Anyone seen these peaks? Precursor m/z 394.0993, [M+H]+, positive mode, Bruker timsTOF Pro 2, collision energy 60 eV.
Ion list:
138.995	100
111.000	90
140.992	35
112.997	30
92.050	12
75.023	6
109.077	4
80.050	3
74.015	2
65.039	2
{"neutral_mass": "393.0914", "formula": "C18H20ClN3O3S", "smiles": "O=C(c1cccc(Cl)c1)N1CCCC(S(=O)(=O)NCc2cccnc2)C1"}
